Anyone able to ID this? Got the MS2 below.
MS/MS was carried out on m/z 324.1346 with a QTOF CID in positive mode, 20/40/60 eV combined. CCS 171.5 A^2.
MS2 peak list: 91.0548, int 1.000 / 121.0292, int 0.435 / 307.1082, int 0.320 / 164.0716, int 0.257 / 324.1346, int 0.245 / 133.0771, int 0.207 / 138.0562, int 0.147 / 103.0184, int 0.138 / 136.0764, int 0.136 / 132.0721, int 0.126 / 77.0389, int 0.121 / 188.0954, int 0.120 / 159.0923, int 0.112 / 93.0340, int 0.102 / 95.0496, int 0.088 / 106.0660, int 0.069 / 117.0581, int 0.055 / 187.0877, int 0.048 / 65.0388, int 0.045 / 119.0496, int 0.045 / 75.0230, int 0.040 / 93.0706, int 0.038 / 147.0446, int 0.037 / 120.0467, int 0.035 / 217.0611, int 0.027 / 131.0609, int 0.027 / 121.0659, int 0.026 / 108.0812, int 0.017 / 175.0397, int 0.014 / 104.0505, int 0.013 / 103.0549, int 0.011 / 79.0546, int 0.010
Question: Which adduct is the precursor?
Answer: [M+H]+
Question: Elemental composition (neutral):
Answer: C18H17N3O3
Question: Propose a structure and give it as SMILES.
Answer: CC(Oc1ccc(C(N)=O)cc1)c1nc(Cc2ccccc2)no1
